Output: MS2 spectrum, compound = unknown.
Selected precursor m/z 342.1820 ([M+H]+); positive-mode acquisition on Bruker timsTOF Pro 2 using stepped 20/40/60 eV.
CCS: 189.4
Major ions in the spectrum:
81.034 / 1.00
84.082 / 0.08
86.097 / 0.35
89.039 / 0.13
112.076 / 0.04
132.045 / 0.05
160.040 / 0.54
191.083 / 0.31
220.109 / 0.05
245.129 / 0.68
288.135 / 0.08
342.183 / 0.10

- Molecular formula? C19H23N3O3
- Inferred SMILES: CN(C(=O)NCc1cccc(C(=O)NCc2ccco2)c1)C1CCC1
